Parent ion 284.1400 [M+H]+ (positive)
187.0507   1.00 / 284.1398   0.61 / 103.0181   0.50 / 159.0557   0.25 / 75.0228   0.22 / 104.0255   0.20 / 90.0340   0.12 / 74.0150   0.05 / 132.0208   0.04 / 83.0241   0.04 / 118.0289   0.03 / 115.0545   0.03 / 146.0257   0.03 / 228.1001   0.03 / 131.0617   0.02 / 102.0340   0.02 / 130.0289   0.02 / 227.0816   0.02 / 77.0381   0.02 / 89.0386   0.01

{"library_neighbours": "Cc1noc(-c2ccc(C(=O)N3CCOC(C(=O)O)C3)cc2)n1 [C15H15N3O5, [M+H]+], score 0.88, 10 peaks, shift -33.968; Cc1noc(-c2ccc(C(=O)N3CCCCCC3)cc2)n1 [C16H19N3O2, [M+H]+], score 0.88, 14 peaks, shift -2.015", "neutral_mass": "283.1321", "candidate_formulas": "C16H17N3O2 (+2.3 ppm), C13H21ClF3N (+4.5 ppm), C12H23ClFNO3 (-8.2 ppm); 20 CHNOPSFCl formulas within 10 ppm", "formula": "C16H17N3O2", "precursor_ion": "C16H18N3O2+", "rdbe": "10", "smiles": "C=CCN(CC=C)C(=O)c1ccc(-c2nc(C)no2)cc1", "name": "4-(3-methyl-1,2,4-oxadiazol-5-yl)-N,N-bis(prop-2-en-1-yl)benzamide", "instrument": "Bruker timsTOF Pro 2", "collision_energy": "20/40/60 eV combined", "ccs": "169.6"}
